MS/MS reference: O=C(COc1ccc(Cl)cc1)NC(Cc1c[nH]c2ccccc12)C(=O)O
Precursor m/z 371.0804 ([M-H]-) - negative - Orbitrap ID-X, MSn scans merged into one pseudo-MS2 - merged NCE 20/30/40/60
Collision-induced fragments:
m_z=41.9982 | height=12 | id=CNO-; m_z=72.0087 | height=6 | id=C2H2NO2-; m_z=114.0190 | height=21 | id=C4H4NO3-; m_z=126.0111 | height=13; m_z=126.9949 | height=100 | id=C6H4ClO-; m_z=184.0161 | height=8 | id=C8H7ClNO2-; m_z=243.0758 | height=15 | id=C13H11N2O3-; m_z=371.0780 | height=9 | id=C19H16ClN2O4-
